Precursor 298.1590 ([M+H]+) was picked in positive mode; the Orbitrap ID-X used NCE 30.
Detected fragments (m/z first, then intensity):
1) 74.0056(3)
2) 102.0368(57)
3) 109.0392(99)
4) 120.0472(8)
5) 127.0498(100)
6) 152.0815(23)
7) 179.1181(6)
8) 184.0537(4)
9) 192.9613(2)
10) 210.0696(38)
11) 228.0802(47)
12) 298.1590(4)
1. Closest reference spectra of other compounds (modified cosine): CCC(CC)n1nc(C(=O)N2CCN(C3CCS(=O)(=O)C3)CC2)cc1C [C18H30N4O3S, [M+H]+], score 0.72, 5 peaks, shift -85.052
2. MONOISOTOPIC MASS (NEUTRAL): 297.1511
3. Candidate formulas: C12H17F2N7 (+1.3 ppm), C11H24FN3O3S (-1.7 ppm), C14H23N3O2S (+2.1 ppm), C9H18F3N7O (-2.6 ppm), C11H22ClF2N5 (-4.9 ppm); 13 CHNOPSFCl formulas within 5 ppm
4. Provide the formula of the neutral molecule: C14H23N3O2S
5. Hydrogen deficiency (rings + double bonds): 5
6. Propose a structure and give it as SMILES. CCC(CC)n1nc(C)cc1C(=O)N1CC[S+]([O-])CC1
